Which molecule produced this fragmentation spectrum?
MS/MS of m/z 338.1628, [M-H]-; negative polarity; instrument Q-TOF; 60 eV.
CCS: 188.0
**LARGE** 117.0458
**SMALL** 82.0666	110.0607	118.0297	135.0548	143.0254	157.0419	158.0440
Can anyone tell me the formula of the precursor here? C18H20N5O2-
From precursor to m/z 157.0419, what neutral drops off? C9H15N3O
Candidate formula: C18H21N5O2
Unsaturation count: 11
Which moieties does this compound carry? amide; tertiary amine; nitrile; benzene ring; piperidine
Tentative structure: Cc1noc(C2CCCN(CCC(=O)Nc3ccccc3C#N)C2)n1
